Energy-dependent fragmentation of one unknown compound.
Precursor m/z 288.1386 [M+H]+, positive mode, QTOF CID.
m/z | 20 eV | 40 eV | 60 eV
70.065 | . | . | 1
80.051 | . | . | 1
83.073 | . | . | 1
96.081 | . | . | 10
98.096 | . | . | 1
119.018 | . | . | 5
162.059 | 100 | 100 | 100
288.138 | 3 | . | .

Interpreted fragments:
162.059 C6H12NO2S+
Anyone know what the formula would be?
C12H21N3O3S
Top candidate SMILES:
CN(Cc1nc(C(C)(C)C)no1)C1CCS(=O)(=O)C1
Any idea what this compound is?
3-{[(3-tert-butyl-1,2,4-oxadiazol-5-yl)methyl](methyl)amino}-1lambda6-thiolane-1,1-dione
